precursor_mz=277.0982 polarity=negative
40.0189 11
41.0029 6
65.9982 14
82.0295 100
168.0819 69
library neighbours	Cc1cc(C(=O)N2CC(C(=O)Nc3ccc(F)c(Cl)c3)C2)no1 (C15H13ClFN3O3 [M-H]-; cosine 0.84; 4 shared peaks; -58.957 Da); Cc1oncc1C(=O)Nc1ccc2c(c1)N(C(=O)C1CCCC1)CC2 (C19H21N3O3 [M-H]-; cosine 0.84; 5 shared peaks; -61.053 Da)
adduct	[M-H]-
formula	C17H14N2O2
fragments	168.0819 C12H10N-, 82.0295 C4H4NO-, 65.9982 C3NO-, 40.0189 C2H2N-
class	Benzene and substituted derivatives / Biphenyls and derivatives
name	hDHODH-IN-1
smiles	C(=O)(Nc1ccc(-c2ccccc2)cc1)C(C#N)=C(C)O
instrument	Orbitrap ID-X
collision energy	NCE 60%
